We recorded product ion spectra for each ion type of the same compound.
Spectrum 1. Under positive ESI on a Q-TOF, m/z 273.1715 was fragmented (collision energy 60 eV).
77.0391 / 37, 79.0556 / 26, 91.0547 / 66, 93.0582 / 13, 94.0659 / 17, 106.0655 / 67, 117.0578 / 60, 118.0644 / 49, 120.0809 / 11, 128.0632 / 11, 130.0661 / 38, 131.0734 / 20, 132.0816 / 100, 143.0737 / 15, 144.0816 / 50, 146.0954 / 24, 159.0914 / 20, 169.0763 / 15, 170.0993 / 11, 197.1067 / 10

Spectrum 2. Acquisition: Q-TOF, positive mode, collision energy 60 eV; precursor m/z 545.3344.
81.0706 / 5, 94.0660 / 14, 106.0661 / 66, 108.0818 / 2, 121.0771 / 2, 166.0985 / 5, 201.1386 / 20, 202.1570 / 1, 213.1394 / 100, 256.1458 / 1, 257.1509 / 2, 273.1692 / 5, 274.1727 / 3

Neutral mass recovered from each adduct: 272.1642 from 273.1715 as [M+H]+; 272.1636 from 545.3344 as [2M+H]+.
1. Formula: C15H20N4O
2. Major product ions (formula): from the [2M+H]+ precursor, 213.1394 C14H17N2+; 201.1386 C13H17N2+; 166.0985 C8H12N3O+; 106.0661 C7H8N+; 94.0660 C6H8N+
3. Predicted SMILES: N#CC1CCCC(Nc2ccc(CNC(N)=O)cc2)C1
4. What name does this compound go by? ({4-[(3-cyanocyclohexyl)amino]phenyl}methyl)urea
